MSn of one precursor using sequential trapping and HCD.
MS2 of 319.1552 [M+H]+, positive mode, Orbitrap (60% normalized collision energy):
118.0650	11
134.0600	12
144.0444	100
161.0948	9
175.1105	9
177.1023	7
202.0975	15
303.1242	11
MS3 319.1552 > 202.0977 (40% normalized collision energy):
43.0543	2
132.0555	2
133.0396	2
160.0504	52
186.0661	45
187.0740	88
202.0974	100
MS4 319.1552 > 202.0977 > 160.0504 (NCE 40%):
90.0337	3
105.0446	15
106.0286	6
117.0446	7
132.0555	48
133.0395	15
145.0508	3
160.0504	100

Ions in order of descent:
C19H19N4O+ -(C8H7N)-> C11H12N3O+ -(C3H6)-> C8H6N3O+
1. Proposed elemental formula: C19H18N4O
2. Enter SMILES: CC(C)c1nc2ccc(NC(=O)c3cccc4[nH]ccc34)cc2[nH]1
3. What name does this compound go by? EiM08-38465
